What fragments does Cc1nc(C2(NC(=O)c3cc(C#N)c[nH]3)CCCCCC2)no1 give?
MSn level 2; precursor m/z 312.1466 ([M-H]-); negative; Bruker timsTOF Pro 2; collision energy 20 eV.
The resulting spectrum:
+++ (>30%): [83.0259 [C3H3N2O-],228.1146 [C13H14N3O-],312.1473 [C16H18N5O2-]]
++ (5-30%): [252.1258 [C14H14N5-],270.1357 [C14H16N5O-]]
+ (<5%): [294.1364 [C16H16N5O-]]
